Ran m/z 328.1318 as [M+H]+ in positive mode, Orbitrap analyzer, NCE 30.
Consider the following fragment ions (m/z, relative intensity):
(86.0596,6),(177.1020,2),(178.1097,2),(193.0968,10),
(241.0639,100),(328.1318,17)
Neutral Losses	C4H9NO (morpholine) to 241.0639
Formula	C14H21N3O4S
Name	2-ETHYL-8-(MORPHOLINE-4-SULFONYL)-1H,2H,3H,4H,5H-PYRROLO[1,2-A][1,4]DIAZEPIN-1-ONE
Smiles	CCN1CCCn2cc(S(=O)(=O)N3CCOCC3)cc2C1=O
